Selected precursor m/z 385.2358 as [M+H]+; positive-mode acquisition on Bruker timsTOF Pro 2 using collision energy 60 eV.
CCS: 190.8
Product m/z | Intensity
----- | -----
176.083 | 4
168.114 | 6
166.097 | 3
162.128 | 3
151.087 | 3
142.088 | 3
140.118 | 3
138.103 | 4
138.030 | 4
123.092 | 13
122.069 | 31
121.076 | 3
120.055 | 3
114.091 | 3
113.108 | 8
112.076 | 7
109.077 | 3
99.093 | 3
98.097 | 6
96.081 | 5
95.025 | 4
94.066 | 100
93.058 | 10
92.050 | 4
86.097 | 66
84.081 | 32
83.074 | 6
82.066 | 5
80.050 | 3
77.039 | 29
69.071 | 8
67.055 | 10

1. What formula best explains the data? C20H28N6O2
2. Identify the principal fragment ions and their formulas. 94.066 C6H8N+; 86.097 C5H12N+; 84.081 C5H10N+
3. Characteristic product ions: 84.081 = tetrahydropyridinium (piperidine type)
4. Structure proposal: O=C(Cc1noc(C2CCc3nnn(C4CCCC4)c3C2)n1)N1CCCCC1
